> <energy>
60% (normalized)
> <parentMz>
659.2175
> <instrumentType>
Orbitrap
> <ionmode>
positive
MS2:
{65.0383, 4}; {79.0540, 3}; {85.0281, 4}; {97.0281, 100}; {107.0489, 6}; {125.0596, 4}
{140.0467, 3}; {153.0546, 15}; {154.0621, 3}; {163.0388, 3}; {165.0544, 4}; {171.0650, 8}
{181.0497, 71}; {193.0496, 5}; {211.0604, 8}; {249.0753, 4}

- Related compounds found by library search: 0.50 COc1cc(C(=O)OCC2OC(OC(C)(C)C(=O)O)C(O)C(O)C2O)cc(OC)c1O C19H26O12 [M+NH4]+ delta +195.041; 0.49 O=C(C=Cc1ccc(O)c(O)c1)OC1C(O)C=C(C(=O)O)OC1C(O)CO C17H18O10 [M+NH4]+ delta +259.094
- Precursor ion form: [M+H]+
- Molecular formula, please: C29H38O17
- Fragment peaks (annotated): 211.0604 C10H11O5+, 181.0497 C9H9O4+, 171.0650 C8H11O4+, 153.0546 C8H9O3+, 97.0281 C5H5O2+
- Which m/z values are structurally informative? 107.0489 = hydroxybenzyl
- Compound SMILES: COc1cc(C(=O)OCC2(O)COC(OCC3OC(Oc4c(OC)cc(CO)cc4OC)C(O)C(O)C3O)C2O)cc(OC)c1O
